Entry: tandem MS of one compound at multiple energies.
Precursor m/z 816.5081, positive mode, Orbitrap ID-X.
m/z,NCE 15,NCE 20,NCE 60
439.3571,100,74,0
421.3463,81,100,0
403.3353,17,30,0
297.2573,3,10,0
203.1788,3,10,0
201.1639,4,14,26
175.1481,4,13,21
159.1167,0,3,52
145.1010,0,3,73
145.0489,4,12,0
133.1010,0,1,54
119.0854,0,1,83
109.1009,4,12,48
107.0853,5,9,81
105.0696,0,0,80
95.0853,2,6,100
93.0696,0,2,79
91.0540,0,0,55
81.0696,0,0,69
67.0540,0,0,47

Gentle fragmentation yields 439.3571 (C30H47O2+) as the main ion, while stronger fragmentation makes 95.0853 (C7H11+) the main ion.
ADDUCT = [M+NH4]+
FORMULA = C42H70O14
SMILES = CC(=CCCC(CO)C1CCC2(C)C3CCC4C(C)(C)C(OC5OC(CO)C(O)C(O)C5O)CC(O)C45CC35CCC12C)COC1OC(CO)C(O)C(O)C1O
